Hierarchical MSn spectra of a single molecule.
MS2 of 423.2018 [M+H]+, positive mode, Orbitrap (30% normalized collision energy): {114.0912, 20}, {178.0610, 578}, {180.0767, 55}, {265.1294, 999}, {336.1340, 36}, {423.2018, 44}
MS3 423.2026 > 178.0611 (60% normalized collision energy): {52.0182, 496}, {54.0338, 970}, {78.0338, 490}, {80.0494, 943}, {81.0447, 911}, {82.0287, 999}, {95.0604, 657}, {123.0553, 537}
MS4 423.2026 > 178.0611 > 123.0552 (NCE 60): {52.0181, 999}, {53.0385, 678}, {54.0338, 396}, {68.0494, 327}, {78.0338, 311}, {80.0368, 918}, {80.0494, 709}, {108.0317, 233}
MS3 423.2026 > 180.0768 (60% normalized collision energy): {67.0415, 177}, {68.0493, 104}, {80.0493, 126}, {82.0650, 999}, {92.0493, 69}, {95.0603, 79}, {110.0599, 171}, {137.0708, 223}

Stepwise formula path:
C23H27N4O4+ -(C15H19NO2)-> C8H8N3O2+ -(C2HNO)-> C6H7N2O+
C23H27N4O4+ -(C15H17NO2)-> C8H10N3O2+
Q: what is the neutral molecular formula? C23H26N4O4. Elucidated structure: COc1ccc2ccccc2c1C1NC(=O)NC2=C1C(=O)N(CCN1CCOCC1)C2.
